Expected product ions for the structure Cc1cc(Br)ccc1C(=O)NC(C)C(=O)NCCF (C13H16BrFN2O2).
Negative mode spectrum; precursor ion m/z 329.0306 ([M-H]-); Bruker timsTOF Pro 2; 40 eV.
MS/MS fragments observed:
mz 78.920 abund 100 (Br-)
mz 111.020 abund 9 (C4H3N2O2-)
mz 139.051 abund 5 (C6H7N2O2-)
mz 168.966 abund 20 (C7H6Br-)
mz 211.973 abund 6
mz 237.987 abund 17 (C10H9BrNO-)
mz 265.983 abund 9 (C11H9BrNO2-)
mz 309.023 abund 9 (C13H14BrN2O2-)
Ion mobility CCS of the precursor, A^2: 168.2
